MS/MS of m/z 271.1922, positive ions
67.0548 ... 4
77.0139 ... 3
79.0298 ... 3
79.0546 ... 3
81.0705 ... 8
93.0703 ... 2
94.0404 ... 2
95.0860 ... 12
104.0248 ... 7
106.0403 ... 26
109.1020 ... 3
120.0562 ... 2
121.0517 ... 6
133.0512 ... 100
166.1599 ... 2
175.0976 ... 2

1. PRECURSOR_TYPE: [M+H]+
2. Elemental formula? C16H22N4
3. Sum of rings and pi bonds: 8
4. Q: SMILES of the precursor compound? N#Cc1cnc(N2CCCC2CCC2CCCC2)cn1
5. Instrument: Bruker timsTOF Pro 2
6. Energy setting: 40 eV
7. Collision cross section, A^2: 175.0
